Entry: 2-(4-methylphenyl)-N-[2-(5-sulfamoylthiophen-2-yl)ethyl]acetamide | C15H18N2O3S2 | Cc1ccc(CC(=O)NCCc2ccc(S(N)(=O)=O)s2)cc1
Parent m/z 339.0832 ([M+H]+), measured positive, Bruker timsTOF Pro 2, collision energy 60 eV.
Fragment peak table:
major (above 30% of base peak): 93.0575, 105.0702. moderate (5-30%): 77.0387, 79.0545, 97.0110, 99.0264, 110.0186, 126.0376.
